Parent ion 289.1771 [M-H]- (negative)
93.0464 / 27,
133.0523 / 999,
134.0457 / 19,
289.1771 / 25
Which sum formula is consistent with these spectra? C14H22N6O. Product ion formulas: 133.0523 C6H5N4-. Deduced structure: Cc1nnc2ccc(NCC3(N(C)C)CCOCC3)nn12. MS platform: Bruker timsTOF Pro 2. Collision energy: 40 eV. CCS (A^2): 174.2.
